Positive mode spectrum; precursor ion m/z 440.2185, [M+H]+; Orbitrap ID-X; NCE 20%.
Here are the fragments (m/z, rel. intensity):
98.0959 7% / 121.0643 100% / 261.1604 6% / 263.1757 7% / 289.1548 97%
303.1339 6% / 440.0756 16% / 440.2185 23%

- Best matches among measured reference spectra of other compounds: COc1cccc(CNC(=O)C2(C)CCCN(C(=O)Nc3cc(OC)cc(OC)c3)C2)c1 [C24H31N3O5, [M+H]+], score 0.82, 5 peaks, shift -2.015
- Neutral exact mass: 439.2107
- What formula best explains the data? C24H29N3O5
- Which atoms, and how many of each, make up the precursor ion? C24H30N3O5+
- Exercise: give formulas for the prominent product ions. 303.1339 C16H19N2O4+; 289.1548 C16H21N2O3+; 263.1757 C15H23N2O2+; 261.1604 C15H21N2O2+; 121.0643 C8H9O+; 98.0959 C6H12N+
- Substructures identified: amide, methoxy, urea, benzene ring, piperidine
- Annotation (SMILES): c1ccc(OC)cc1CNC(=O)C1(C)CCCN(C(=O)Nc2ccc3c(c2)OCCO3)C1
- Record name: N1-(2,3-DIHYDRO-1,4-BENZODIOXIN-6-YL)-N3-[(3-METHOXYPHENYL)METHYL]-3-METHYLPIPERIDINE-1,3-DICARBOXAMIDE
